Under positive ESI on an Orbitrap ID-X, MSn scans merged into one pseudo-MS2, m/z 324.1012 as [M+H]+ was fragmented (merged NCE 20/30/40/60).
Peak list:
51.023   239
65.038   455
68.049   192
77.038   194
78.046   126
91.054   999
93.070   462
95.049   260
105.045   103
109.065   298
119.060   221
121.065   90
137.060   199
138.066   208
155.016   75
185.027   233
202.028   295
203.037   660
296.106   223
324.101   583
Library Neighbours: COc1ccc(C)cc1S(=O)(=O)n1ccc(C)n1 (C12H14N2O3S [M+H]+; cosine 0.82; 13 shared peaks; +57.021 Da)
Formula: C14H17N3O4S
Precursor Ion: C14H18N3O4S+
Diagnostic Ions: 77.038 = phenyl
Groups: methoxy; sulfonamide; benzene ring; pyrrolidine
Smiles: C1C(c2ncon2)CCN1S(=O)(=O)c1cc(C)ccc1OC
